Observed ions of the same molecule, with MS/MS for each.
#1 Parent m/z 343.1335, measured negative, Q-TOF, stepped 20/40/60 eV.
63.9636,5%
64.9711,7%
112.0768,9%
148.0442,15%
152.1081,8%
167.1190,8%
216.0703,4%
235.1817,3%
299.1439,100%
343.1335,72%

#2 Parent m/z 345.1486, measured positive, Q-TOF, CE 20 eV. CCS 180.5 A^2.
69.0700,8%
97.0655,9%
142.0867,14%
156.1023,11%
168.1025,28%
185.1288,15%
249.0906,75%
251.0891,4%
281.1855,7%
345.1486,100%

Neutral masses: 344.1408 from 343.1335 as [M-H]-, 344.1413 from 345.1486 as [M+H]+.
{"formula": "C15H24N2O5S", "fragments": "from the [M-H]- precursor, 299.1439 C14H23N2O3S-; 152.1081 C9H14NO-; 148.0442 C5H10NO2S-; 112.0768 C6H10NO-; 64.9711 HO2S-", "smiles": "CC1CN(S(=O)(=O)C2CN(C(=O)C3CCCC3)C2)CC1C(=O)O", "name": "rac-(3R,4R)-1-[(1-cyclopentanecarbonylazetidin-3-yl)sulfonyl]-4-methylpyrrolidine-3-carboxylic acid"}
